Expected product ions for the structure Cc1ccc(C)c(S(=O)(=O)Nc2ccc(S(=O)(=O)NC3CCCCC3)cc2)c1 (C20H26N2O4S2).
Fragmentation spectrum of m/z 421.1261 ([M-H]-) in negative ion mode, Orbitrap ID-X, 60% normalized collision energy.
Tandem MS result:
strong (>30%): 259.0663 [C14H13NO2S-] 122.0241 167.0164 [C8H7O2S-]
medium (5-30%): 260.0741 [C14H14NO2S-] 169.0321 [C8H9O2S-] 196.1123 421.1257 [C20H25N2O4S2-] 211.0994 275.0614
weak (<5%): 63.9619 [O2S-] 96.0085 92.0499 [C6H6N-] 252.0928 [C12H16N2O2S-] 162.0586 [C6H12NO2S-] 121.0652 253.1007 [C12H17N2O2S-]
